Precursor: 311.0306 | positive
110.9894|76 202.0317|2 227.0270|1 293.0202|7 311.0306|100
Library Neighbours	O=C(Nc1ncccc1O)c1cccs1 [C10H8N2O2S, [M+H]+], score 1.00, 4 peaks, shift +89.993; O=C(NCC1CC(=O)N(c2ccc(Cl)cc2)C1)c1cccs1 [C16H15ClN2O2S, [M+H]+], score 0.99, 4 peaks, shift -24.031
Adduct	[M+H]+
Formula	C16H10N2OS2
Precursor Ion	C16H11N2OS2+
Fragments	293.0202 C16H9N2S2+, 110.9894 C5H3OS+
Smiles	O=C(Nc1nc2c(ccc3ccccc32)s1)c1cccs1
Instrument	Orbitrap ID-X
Collision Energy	NCE 20%
